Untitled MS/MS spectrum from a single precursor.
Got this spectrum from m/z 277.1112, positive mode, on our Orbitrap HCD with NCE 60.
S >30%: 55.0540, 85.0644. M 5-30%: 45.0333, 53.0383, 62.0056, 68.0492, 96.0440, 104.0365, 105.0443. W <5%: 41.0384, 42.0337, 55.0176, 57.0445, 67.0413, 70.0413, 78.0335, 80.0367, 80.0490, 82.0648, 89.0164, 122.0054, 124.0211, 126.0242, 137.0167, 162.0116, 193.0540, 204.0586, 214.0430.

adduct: [M+H]+
formula: C13H16N4OS
smiles: c1(-c2ccccn2)nnc(N(C)C2CC(OC)C2)s1
